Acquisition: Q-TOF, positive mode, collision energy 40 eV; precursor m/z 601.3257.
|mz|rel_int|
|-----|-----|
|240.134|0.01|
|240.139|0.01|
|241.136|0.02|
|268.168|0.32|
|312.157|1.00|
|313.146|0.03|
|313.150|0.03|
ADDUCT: [2M+Na]+
FORMULA: C17H23NO3
PRECURSOR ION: C34H46N2NaO6+
FRAGMENTS: 312.157 C17H23NNaO3+, 268.168 C16H23NNaO+
GROUPS: carboxylic acid, alcohol, tertiary amine, benzene ring, piperidine
SMILES: O=C(O)C(c1ccccc1)N1CCC2(O)CCCCC2C1
